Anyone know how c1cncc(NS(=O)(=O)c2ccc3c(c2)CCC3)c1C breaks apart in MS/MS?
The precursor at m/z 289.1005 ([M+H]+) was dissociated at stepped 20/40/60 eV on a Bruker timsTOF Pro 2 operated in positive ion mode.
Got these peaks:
79.042 (5), 80.050 (29), 81.057 (9), 107.061 (16), 108.069 (100), 289.101 (95)
